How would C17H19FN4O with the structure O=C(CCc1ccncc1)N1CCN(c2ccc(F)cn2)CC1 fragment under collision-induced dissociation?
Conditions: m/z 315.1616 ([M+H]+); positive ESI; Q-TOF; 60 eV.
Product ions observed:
mz            norm. int. %  ion
-----------------------------------------
77.0392       13.4
78.0342       10.1          C5H4N+
79.0547       5.7
96.0247       16.1          C5H3FN+
106.0655      100.0         C7H8N+
112.0560      5.3
137.0516      4.9           C7H6FN2+
139.0670      44.3          C7H8FN2+
CCS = 176.7
